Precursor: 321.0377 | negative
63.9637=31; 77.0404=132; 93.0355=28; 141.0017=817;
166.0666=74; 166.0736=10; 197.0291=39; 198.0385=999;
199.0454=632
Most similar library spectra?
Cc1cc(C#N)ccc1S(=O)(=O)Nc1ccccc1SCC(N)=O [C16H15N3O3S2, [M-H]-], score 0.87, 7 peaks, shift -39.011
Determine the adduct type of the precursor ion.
[M-H]-
Elemental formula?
C14H14N2O3S2
Formula, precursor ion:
C14H13N2O3S2-
Determine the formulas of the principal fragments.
141.0017 C6H5O2S-, 77.0404 C6H5-, 63.9637 O2S-
What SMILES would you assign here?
NC(=O)CSc1ccccc1NS(=O)(=O)c1ccccc1
Instrument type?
Bruker timsTOF Pro 2
Collision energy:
40 eV
CCS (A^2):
167.6
